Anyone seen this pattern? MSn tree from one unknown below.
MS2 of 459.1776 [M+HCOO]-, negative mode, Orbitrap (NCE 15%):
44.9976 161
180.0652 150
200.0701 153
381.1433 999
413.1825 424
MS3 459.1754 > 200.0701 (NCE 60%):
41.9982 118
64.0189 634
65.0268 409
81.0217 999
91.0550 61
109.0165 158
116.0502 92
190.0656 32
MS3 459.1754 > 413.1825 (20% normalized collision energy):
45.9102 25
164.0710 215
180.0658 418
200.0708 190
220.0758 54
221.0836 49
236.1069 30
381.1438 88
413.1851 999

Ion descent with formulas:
C23H27N2O8- -(NO2)-> C23H27NO6-
1. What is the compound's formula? C22H26N2O6
2. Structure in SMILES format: COC(=O)C(Cc1ccccc1)NC(=O)CCNC(=O)c1ccc(OC)c(OC)c1
